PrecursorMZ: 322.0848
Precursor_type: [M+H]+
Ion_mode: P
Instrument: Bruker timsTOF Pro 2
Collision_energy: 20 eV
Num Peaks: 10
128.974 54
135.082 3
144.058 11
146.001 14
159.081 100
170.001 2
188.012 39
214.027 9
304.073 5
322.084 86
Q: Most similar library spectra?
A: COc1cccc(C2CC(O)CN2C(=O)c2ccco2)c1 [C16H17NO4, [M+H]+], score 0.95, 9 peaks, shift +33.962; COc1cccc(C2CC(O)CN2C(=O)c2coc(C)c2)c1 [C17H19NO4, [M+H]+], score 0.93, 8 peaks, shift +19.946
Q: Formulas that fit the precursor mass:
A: C17H11F4NO (-0.5 ppm), C16H16ClNO4 (+2.3 ppm), C14H15N3O4S (-2.5 ppm), C8H20ClN3O6S (+4.3 ppm), C10H14F2N5O3P (-8.4 ppm); 71 CHNOPSFCl formulas within 10 ppm
Q: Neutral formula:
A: C16H16ClNO4
Q: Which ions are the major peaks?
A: 214.027 C9H9ClNO3+; 188.012 C7H7ClNO3+; 159.081 C11H11O+; 146.001 C5H5ClNO2+; 128.974 C5H2ClO2+
Q: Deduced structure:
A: COc1cccc(C2CC(O)CN2C(=O)c2ccoc2Cl)c1
